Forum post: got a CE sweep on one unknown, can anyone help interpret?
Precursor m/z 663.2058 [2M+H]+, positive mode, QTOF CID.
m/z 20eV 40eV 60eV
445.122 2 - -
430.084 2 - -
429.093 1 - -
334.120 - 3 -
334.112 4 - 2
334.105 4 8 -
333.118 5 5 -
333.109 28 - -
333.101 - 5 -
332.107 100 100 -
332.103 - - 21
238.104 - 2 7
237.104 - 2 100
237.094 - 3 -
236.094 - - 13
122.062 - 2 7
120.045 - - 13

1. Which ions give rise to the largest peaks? 237.104 C15H13N2O+; 120.045 C7H6NO+
2. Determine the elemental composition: C16H17N3O3S
3. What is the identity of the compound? N-methyl-1-(6-methylpyridine-3-carbonyl)-2,3-dihydro-1H-indole-6-sulfonamide
4. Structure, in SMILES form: CNS(=O)(=O)c1ccc2c(c1)N(C(=O)c1ccc(C)nc1)CC2
